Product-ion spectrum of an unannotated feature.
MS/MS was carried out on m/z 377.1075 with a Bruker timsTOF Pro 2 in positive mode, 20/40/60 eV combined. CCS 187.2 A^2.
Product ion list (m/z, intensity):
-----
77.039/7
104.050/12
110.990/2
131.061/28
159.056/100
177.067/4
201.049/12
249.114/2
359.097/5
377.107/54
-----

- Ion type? [M+H]+
- Which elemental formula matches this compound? C20H16N4O2S
- Candidate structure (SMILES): Cc1ccn2cc(C(=O)Nc3cccc(NC(=O)c4cccs4)c3)nc2c1
- Can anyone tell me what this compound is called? 7-methyl-N-[3-(thiophene-2-amido)phenyl]imidazo[1,2-a]pyridine-2-carboxamide
